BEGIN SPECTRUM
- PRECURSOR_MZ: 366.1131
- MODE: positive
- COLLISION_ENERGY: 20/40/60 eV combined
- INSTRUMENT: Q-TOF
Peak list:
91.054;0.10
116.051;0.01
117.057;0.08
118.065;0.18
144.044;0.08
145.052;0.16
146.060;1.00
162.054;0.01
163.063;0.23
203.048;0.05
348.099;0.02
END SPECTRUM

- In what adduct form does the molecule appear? [M+H]+
- How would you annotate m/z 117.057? C8H7N+
- Determine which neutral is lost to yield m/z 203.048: C9H9NO2
- Formula: C16H19N3O5S
- RDBE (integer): 9
- Annotated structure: COCn1nc(C)c(S(=O)(=O)N2CCc3cccc(C(=O)O)c32)c1C
